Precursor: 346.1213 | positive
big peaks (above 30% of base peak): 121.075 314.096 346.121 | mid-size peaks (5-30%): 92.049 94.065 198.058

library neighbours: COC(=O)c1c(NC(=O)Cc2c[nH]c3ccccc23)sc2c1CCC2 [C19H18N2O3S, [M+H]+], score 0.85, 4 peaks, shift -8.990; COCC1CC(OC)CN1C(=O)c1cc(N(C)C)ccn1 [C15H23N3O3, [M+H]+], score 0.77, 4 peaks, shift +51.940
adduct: [M+H]+
neutral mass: 345.1147
formula: C17H19N3O3S
smiles: COC(=O)c1c(NC(=O)CNCc2cccnc2)sc2c1CCC2
instrument: Orbitrap ID-X
collision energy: NCE 20%
